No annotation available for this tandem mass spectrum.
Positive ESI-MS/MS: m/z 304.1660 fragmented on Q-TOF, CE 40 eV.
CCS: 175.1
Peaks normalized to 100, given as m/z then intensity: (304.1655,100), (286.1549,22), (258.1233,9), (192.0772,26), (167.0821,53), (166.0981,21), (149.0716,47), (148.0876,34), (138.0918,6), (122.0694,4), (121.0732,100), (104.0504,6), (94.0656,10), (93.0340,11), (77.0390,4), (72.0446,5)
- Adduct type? [M+H]+
- Precursor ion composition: C16H22N3O3+
- List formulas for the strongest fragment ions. 286.1549 C16H20N3O2+, 192.0772 C9H10N3O2+, 166.0981 C8H12N3O+, 149.0716 C8H9N2O+, 148.0876 C8H10N3+
- Elemental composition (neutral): C16H21N3O3
- Does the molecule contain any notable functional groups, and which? carboxylic acid; amide; imidazole
- Give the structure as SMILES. C1c2cncn2CCC1C(=O)NC1C2CCC(C2)C1C(=O)O
